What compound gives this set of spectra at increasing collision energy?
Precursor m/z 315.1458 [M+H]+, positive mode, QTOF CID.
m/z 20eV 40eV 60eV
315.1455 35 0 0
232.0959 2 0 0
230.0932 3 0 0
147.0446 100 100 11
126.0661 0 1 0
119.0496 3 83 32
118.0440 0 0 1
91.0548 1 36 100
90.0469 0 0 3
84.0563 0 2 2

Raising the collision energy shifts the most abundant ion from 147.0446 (C9H7O2+) to 91.0548 (C7H7+).
Base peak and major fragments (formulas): 147.0446 C9H7O2+; 119.0496 C8H7O+; 91.0548 C7H7+. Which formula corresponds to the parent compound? C16H18N4O3. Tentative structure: Cn1ncnc1C1COCCN1C(=O)c1ccc2c(c1)COC2.
